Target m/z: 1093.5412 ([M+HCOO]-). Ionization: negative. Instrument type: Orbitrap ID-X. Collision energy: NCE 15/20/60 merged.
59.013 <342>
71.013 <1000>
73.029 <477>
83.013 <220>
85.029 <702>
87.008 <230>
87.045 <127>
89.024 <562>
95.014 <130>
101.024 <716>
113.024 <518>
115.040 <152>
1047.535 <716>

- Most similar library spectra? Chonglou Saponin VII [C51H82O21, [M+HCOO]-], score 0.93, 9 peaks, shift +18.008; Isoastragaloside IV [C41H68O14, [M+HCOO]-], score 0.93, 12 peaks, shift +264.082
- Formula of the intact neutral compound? C51H84O22
- Assign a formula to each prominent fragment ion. 1047.535 C51H83O22-; 113.024 C5H5O3-; 101.024 C4H5O3-; 89.024 C3H5O3-; 85.029 C4H5O2-; 73.029 C3H5O2-; 71.013 C3H3O2-; 59.013 C2H3O2-
- Any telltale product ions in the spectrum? 113.024 = hexuronic-acid or hexose ring fragment; 59.013 = acetate or sugar cross-ring ion
- Class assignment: Steroidal glycosides
- NPClassifier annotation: Terpenoids / Steroids / Furostane steroids
- Functional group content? alcohol; glycoside; steroid-type tetracycle
- What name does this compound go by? Protodioscin
- SMILES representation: C12(C)CCC3C(CC=C4CC(OC5OC(CO)C(OC6OC(C)C(O)C(O)C6O)C(O)C5OC5OC(C)C(O)C(O)C5O)CCC43C)C1CC1OC(O)(CCC(C)COC3OC(CO)C(O)C(O)C3O)C(C)C12
- Where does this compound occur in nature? Tribulus terrestris, Trigonella foenum-graecum, among others
